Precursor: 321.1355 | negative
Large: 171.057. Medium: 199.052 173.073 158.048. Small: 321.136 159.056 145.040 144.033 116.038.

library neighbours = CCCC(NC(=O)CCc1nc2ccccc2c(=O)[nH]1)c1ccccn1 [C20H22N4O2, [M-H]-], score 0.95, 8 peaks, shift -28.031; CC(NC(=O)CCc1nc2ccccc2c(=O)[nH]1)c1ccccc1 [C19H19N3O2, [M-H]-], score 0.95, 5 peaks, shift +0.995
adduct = [M-H]-
formula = C18H18N4O2
fragments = 199.052 C11H7N2O2-, 173.073 C10H9N2O-, 171.057 C10H7N2O-, 158.048 C9H6N2O-, 144.033 C8H4N2O-
smiles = CC(NC(=O)CCc1nc2ccccc2c(=O)[nH]1)c1ccccn1
instrument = Bruker timsTOF Pro 2
collision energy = 40 eV
ccs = 176.8
